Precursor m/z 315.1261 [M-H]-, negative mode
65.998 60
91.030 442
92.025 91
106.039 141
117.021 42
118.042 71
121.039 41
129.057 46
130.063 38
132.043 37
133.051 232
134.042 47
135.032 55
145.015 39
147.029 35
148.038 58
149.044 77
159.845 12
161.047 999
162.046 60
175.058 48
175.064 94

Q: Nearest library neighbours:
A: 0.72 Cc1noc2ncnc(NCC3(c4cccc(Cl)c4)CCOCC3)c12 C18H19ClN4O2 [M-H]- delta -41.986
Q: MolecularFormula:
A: C16H17FN4O2
Q: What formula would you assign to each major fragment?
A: 161.047 C7H5N4O-, 133.051 C6H5N4-, 92.025 C4H2N3-
Q: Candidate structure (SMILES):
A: COC(c1ccccc1F)C(C)Nc1ncnc2onc(C)c12
Q: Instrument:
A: Bruker timsTOF Pro 2
Q: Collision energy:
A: 60 eV
Q: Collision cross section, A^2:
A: 177.7
